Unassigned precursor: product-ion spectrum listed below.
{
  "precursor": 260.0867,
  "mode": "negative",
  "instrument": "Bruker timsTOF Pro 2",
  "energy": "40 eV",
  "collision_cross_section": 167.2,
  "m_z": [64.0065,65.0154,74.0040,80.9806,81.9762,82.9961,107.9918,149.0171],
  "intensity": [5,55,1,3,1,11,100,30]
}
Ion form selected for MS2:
[M-H]-
Which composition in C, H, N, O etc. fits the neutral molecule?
C13H15N3OS
Q: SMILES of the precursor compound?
CC(NC(=O)c1cc(-c2cccs2)n[nH]1)C1CC1
